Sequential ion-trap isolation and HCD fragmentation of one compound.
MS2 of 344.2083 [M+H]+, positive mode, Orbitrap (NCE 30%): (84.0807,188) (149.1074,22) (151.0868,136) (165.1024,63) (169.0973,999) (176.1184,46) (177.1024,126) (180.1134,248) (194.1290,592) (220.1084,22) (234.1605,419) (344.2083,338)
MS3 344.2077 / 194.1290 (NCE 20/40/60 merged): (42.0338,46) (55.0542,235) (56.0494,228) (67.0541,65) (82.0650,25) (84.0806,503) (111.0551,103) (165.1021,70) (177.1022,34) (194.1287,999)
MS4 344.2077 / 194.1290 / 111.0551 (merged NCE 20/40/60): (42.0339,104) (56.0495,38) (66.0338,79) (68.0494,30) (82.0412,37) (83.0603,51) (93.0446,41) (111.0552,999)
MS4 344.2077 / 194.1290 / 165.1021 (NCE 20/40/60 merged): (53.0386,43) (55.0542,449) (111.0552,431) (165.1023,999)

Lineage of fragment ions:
C18H26N5O2+, minus C8H10N2O gives C10H16N3O+, minus C5H9N gives C5H7N2O+
C18H26N5O2+, minus C8H10N2O gives C10H16N3O+, minus CH3N gives C9H13N2O+
Top-ranked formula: C18H25N5O2
Structure, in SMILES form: Cc1ccc(OCC2CCN(C(=O)c3cc(C(C)(C)C)[nH]n3)C2)nn1
